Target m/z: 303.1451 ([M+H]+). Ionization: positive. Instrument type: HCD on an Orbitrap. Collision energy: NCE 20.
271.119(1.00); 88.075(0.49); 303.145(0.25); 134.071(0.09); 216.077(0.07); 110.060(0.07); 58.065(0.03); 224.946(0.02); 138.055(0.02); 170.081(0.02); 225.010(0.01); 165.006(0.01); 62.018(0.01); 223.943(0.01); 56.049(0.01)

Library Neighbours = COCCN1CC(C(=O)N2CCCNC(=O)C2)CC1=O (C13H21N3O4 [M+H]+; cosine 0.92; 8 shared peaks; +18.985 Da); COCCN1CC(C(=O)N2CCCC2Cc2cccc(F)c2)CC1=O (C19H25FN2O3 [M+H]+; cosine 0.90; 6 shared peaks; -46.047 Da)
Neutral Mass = 302.1379
Candidate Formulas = C15H18N4O3 (-0.2 ppm), C14H26Cl2F2 (-0.5 ppm), C15H26O2S2 (+1.3 ppm), C12H22ClF3N2O (+1.8 ppm), C12H19FN4O4 (-4.0 ppm); 17 CHNOPSFCl formulas within 5 ppm
Formula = C15H18N4O3
Fragments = 271.119 C14H15N4O2+, 134.071 C7H8N3+, 88.075 C4H10NO+
Neutral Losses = CH4O (methanol) to 271.119
Smiles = COCCN1CC(C(=O)Nc2ccc3[nH]ncc3c2)CC1=O
